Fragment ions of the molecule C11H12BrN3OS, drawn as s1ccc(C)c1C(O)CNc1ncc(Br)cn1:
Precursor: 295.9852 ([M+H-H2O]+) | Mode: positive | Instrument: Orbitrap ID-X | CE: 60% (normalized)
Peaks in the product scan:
Mass;I(rel) [%]
44.9793;31
79.0541;59
95.0489;10
97.0105;61
106.0650;5
107.0477;8
111.0262;29
113.0419;15
123.0262;100
158.9552;5
173.9663;10
185.9661;65
247.9819;12
261.9975;17
279.9542;6
